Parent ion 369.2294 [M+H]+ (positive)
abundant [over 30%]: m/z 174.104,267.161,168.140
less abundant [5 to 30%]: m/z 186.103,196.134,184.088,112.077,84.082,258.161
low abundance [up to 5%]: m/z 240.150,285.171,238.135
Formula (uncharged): C21H28N4O2
Which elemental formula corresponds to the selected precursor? C21H29N4O2+
Label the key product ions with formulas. 267.161 C16H19N4+; 196.134 C11H18NO2+; 186.103 C11H12N3+; 174.104 C10H12N3+; 168.140 C10H18NO+
Annotated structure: Cc1cc(NC(=O)C2CCCN(C(=O)C(C)(C)C)C2)nn1-c1ccccc1
Which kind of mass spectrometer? Bruker timsTOF Pro 2
CE: 40 eV
CCS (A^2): 193.4
